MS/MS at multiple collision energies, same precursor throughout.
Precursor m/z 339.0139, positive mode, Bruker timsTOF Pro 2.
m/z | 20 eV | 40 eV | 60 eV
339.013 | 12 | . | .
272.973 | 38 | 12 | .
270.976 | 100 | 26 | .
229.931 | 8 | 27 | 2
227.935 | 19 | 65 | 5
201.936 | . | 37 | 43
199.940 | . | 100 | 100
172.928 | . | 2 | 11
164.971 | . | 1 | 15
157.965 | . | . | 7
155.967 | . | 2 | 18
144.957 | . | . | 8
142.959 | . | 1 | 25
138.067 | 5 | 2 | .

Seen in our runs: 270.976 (C10H8ClN2OS2+) tops the low-energy scan, 199.940 (C7H3ClNS2+) tops the high-energy scan.
Question: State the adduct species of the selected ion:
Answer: [M+H]+
Question: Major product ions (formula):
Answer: 270.976 C10H8ClN2OS2+, 227.935 C8H3ClNOS2+, 199.940 C7H3ClNS2+, 164.971 C7H3NS2+
Question: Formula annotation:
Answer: C13H11ClN4OS2
Question: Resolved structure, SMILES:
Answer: O=C(NCCn1cccn1)c1cnc(-c2ccc(Cl)s2)s1
